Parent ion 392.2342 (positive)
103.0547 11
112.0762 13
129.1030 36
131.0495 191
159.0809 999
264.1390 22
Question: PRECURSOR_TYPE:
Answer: [M+H]+
Question: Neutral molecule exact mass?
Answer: 391.2260
Question: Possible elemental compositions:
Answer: C21H30FN3O3 (-0.5 ppm), C24H29N3O2 (+2.4 ppm), C16H34ClN7S (-4.0 ppm), C13H31F2N5O6 (+6.9 ppm), C12H26F5N9 (+9.7 ppm); 45 CHNOPSFCl formulas within 10 ppm
Question: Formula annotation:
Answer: C24H29N3O2
Question: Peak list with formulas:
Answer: 159.0809 C11H11O+, 131.0495 C9H7O+, 129.1030 C6H13N2O+
Question: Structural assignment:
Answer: NC(=O)C1CCCN(Cc2ccc(NC(=O)c3ccc(C4CCC4)cc3)cc2)C1
Question: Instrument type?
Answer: Bruker timsTOF Pro 2
Question: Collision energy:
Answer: 40 eV
Question: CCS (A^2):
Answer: 214.0
